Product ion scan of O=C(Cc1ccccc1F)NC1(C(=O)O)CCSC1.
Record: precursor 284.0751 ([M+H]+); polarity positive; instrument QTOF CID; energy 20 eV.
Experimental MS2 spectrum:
(85.0118,29)
(87.0276,25) C4H7S+
(102.0382,367) C4H8NS+
(109.0457,493) C7H6F+
(131.0170,369)
(148.0433,999) C5H10NO2S+
(238.0703,299) C12H13FNOS+
(284.0762,86) C13H15FNO3S+
